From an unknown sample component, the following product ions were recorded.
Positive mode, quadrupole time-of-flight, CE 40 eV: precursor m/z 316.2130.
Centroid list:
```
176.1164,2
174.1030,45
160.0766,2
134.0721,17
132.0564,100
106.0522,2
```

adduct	[M+H]+
formula	C17H25N5O
smiles	CC(C)C1C(=O)NCCN1Cc1cnc2c(cnn2C(C)C)c1
name	3-(propan-2-yl)-4-{[1-(propan-2-yl)-1H-pyrazolo[3,4-b]pyridin-5-yl]methyl}piperazin-2-one
